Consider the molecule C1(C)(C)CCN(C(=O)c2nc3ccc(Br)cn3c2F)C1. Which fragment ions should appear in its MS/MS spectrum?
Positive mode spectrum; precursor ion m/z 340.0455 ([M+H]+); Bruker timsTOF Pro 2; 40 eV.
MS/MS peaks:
strong, > 30 %: 240.942. medium, 5–30 %: 340.047, 258.952, 212.947.
